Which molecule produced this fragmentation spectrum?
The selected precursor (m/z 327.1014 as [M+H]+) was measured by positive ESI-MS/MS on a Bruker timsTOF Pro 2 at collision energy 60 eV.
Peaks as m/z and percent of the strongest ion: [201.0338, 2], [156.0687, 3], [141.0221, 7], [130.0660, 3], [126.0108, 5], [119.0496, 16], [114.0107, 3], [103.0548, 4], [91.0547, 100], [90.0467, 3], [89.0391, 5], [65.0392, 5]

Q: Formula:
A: C17H15ClN4O
Q: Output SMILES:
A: O=C(NCc1ccc(Cl)cn1)c1cccc(Cn2ccnc2)c1
